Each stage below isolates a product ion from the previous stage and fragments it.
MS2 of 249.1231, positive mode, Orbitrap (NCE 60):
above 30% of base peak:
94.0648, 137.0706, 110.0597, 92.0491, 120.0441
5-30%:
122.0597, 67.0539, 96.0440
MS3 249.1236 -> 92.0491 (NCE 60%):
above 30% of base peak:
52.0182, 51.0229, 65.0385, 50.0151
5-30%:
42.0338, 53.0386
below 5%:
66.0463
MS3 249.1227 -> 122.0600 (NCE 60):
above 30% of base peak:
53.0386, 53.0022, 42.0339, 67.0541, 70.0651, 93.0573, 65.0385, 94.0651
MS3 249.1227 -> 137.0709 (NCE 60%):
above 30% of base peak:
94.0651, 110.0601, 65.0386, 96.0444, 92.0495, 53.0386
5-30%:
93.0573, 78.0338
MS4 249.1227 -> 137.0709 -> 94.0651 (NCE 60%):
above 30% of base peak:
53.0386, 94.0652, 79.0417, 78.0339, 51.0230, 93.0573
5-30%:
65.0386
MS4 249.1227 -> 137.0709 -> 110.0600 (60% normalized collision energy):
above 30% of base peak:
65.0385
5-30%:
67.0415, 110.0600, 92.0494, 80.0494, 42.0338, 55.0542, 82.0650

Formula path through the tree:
C13H17N2O3+ -(C7H11NO3)-> C6H6N+
C13H17N2O3+ -(C6H9NO2)-> C7H8NO+
C13H17N2O3+ -(C6H8O2)-> C7H9N2O+ -(CHNO)-> C6H8N+
C13H17N2O3+ -(C6H8O2)-> C7H9N2O+ -(CHN)-> C6H8NO+
ADDUCT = [M+H]+
FORMULA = C13H16N2O3
SMILES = c1cc(C(=O)NC2CCC(C(=O)O)C2)cnc1C
